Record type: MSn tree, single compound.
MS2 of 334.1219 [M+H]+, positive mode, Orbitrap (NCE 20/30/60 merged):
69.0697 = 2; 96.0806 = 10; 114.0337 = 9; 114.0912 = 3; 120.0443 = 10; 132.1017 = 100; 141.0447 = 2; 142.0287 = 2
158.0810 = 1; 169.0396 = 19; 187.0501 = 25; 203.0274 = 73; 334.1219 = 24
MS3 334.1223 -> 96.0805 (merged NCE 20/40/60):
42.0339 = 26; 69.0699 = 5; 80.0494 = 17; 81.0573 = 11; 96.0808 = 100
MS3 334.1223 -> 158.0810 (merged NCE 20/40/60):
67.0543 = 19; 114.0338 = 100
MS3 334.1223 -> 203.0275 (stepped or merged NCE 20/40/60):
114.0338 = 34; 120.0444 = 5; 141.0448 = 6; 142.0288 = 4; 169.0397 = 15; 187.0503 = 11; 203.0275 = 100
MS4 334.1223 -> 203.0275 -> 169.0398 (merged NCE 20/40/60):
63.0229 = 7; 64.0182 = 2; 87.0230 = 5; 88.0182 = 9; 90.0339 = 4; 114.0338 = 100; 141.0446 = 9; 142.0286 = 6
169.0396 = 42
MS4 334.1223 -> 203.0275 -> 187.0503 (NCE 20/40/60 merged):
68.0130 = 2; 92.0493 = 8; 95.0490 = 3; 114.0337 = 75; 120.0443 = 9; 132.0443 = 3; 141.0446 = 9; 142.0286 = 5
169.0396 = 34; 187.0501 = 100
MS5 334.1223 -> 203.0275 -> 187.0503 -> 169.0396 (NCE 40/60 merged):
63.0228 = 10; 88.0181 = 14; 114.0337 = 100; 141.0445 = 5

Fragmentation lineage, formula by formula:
C16H20N3O3S+ -(C10H10N2O3S)-> C6H10N+
C16H20N3O3S+ -(C9H8N2S)-> C7H12NO3+
C16H20N3O3S+ -(C6H13NO2)-> C10H7N2OS+ -(H2S)-> C10H5N2O+
Determine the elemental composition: C16H19N3O3S. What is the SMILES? O=C(c1ncsc1Nc1ccccc1)N1CC(CO)C(CO)C1.
